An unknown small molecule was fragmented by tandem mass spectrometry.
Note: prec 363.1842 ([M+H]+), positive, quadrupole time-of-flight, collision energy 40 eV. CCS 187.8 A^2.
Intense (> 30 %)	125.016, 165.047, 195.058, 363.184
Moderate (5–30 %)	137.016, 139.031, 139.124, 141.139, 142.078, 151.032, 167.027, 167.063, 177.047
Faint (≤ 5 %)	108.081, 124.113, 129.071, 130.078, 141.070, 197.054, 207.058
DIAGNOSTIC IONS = 125.016 = chlorobenzyl
FORMULA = C20H27ClN2O2
SMILES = O=C(N1CCCC2(CCNC2)C1)C1(c2ccc(Cl)cc2)CCOCC1
